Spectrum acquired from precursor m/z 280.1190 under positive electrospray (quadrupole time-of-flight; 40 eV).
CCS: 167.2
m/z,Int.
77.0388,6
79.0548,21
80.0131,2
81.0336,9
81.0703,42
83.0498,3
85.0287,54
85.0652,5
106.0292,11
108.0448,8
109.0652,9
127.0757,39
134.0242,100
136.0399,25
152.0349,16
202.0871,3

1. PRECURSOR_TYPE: [M+H]+
2. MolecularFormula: C14H17NO5
3. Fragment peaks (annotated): 134.0242 C7H4NO2+; 85.0287 C4H5O2+; 81.0703 C6H9+
4. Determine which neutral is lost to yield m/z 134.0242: C7H14O3
5. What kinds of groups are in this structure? carboxylic acid; amide; phenol; benzene ring
6. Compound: 2-hydroxy-5-[3-(oxolan-2-yl)propanamido]benzoic acid
7. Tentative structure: O=C(CCC1CCCO1)Nc1ccc(O)c(C(=O)O)c1
